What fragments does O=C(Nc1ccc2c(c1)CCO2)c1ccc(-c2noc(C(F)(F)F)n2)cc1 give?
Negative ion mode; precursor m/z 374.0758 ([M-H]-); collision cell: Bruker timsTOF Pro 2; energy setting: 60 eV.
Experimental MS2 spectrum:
m/z	intensidade	atribuição
68.996	0.07	CF3-
87.000	0.05
116.037	0.12
136.996	1.00	C3F3N2O-
276.077	0.05	C16H10N3O2-
Ion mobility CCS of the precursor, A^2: 202.7
